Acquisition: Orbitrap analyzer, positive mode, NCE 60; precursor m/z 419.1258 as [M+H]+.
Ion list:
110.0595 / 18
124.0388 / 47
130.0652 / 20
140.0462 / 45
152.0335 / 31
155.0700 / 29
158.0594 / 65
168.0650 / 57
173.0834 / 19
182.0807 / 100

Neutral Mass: 418.1199
Formula: C20H22N2O6S
Smiles: COc1cc(NS(=O)(=O)c2ccc(-c3c(C)noc3C)cc2)cc(OC)c1OC
Name: 4-(3,5-DIMETHYL-1,2-OXAZOL-4-YL)-N-(3,4,5-TRIMETHOXYPHENYL)BENZENE-1-SULFONAMIDE
